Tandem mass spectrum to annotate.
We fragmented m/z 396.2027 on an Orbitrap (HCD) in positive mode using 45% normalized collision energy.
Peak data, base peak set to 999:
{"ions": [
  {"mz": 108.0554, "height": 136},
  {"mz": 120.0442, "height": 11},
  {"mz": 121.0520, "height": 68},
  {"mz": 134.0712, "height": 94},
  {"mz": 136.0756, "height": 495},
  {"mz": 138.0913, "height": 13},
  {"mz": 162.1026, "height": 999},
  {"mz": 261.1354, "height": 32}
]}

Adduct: [M+H]+
Neutral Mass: 395.1957
Precursor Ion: C21H26N5O3+
Fragments: 261.1354 C13H17N4O2+; 162.1026 C9H12N3+; 136.0756 C8H10NO+; 134.0712 C7H8N3+; 121.0520 C7H7NO+; 108.0554 C5H6N3+
Formula: C21H25N5O3
Rdbe: 12
Groups: amide, lactam, methoxy, benzene ring, piperidine, pyrimidine
Smiles: COc1ccccc1N1CC(C(=O)NC2CCCN(c3ncccn3)C2)CC1=O
